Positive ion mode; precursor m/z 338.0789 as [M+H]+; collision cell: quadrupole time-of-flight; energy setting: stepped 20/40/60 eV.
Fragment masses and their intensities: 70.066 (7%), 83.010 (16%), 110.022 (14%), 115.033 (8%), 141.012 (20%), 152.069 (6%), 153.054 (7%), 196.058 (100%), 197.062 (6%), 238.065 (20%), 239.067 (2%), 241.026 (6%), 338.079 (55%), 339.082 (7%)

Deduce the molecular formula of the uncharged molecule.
C12H14F3N3O3S
Proposed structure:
Cc1csc(NC(=O)C2CCCN2C(=O)OCC(F)(F)F)n1
